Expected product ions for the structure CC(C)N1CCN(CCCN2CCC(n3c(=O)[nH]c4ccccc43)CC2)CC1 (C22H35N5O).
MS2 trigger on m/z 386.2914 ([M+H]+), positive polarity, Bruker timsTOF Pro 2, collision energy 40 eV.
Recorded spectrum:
96.0819 2 "C6H10N+";
98.0971 7 "C6H12N+";
141.1393 42 "C8H17N2+";
169.1706 78 "C10H21N2+";
173.0717 3 "C10H9N2O+";
187.0874 20 "C11H11N2O+";
201.1029 17 "C12H13N2O+";
230.1300 27 "C13H16N3O+";
258.1613 100 "C15H20N3O+";
386.2922 5 "C22H36N5O+"
Ion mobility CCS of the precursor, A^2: 194.1
